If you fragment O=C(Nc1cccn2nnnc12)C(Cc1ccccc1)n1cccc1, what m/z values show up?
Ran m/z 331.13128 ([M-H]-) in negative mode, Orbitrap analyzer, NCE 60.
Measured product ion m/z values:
{"mz": [66.03416, 105.03231, 133.02705, 41.99794, 106.04012, 132.01929, 106.01632, 134.03493, 91.02927, 107.02412],
 "intensity": [1.000, 0.986, 0.971, 0.228, 0.201, 0.167, 0.165, 0.054, 0.039, 0.036],
 "ann": ["", "", "", "CNO-", "", "", "", "", "", ""]}
